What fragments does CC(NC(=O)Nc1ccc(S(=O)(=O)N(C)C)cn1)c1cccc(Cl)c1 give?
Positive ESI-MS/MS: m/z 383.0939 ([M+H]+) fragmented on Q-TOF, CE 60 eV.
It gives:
77.039;264 "C6H5+",78.034;108 "C5H4N+",94.053;314 "C5H6N2+",103.055;1000 "C8H7+",111.056;139,120.032;97,139.032;259 "C8H8Cl+"
